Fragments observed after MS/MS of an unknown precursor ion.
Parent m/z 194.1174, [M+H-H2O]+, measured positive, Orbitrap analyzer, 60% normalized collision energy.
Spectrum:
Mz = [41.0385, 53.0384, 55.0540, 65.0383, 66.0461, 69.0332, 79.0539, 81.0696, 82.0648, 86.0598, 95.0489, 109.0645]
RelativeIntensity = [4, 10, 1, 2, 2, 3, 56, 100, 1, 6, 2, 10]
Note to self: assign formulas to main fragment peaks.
109.0645 C7H9O+; 81.0696 C6H9+; 79.0539 C6H7+
Ion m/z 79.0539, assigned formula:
C6H7+
Top-ranked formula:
C11H17NO3
Ring/double-bond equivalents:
4
Structural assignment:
O=C(O)C1CCCCC1N1CCCC1=O
